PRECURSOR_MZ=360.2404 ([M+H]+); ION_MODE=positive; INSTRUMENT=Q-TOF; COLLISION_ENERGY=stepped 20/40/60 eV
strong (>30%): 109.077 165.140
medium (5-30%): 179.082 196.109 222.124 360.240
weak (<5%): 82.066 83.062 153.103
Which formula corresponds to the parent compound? C19H29N5O2. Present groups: amide; imidazole; pyrazole. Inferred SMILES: Cc1nn(C(C)(C)C)cc1C(C)NC(=O)C1CCOC1c1nccn1C. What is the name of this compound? (2R,3R)-N-[1-(1-tert-butyl-3-methyl-1H-pyrazol-4-yl)ethyl]-2-(1-methyl-1H-imidazol-2-yl)oxolane-3-carboxamide.
